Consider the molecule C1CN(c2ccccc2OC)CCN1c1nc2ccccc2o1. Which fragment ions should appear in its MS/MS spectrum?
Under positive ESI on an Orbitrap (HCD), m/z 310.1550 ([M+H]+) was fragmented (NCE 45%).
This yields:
(161.0706, 100) = C9H9N2O+;
(150.0910, 46) = C9H12NO+;
(120.0440, 27) = C7H6NO+;
(118.0647, 18) = C8H8N+;
(121.0518, 18) = C7H7NO+;
(134.0597, 18) = C8H8NO+;
(187.0864, 13) = C11H11N2O+;
(310.1551, 11) = C18H20N3O2+;
(176.1068, 11) = C11H14NO+;
(148.0753, 10) = C9H10NO+;
(146.0596, 8) = C9H8NO+;
(136.0753, 6) = C8H10NO+;
(119.0726, 5) = C8H9N+;
(133.0519, 4) = C8H7NO+;
(177.1019, 4) = C10H13N2O+;
(135.0674, 3) = C8H9NO+;
(191.1176, 3) = C11H15N2O+;
(91.0538, 3) = C7H7+;
(174.0910, 3) = C11H12NO+;
(163.0861, 2) = C9H11N2O+
